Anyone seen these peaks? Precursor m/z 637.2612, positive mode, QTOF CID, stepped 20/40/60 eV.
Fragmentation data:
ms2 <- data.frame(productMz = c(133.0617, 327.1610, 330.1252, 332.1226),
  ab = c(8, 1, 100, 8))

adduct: [2M+Na]+
formula: C15H21N3O2S
precursor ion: C30H42N6NaO4S2+
smiles: O=S(=O)(Nc1cc(C)n(C)n1)c1ccc(CC)c(CC)c1
name: N-(1,5-dimethyl-1H-pyrazol-3-yl)-3,4-diethylbenzene-1-sulfonamide
